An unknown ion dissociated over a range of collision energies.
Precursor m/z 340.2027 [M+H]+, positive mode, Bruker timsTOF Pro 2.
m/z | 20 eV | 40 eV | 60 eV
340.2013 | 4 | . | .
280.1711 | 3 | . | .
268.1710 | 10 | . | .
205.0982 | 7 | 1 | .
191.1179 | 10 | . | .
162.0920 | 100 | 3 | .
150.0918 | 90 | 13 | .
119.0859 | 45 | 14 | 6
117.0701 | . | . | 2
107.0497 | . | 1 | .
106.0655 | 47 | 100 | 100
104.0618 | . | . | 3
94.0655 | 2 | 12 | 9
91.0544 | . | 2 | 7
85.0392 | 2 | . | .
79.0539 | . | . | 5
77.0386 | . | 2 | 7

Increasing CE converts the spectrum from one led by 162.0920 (C10H12NO+) to one led by 106.0655 (C7H8N+).
fragments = 191.1179 C11H15N2O+; 162.0920 C10H12NO+; 150.0918 C9H12NO+; 119.0859 C9H11+; 106.0655 C7H8N+; 94.0655 C6H8N+
formula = C20H25N3O2
smiles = CCNC(=O)c1ccc(CNC(=O)NCc2ccc(CC)cc2)cc1
